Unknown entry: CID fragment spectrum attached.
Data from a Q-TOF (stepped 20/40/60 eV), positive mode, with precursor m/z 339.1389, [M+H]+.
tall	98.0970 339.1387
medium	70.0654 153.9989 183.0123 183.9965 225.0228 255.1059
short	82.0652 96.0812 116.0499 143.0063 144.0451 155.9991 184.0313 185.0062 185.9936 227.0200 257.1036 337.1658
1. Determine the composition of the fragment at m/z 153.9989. C8H4ClF+
2. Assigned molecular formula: C16H20ClFN4O
3. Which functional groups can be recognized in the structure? secondary amine; tertiary amine; benzene ring; piperidine; aryl fluoride; aryl chloride
4. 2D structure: Cc1nc(C(NC2CCN(C)CC2)c2ccc(Cl)c(F)c2)no1
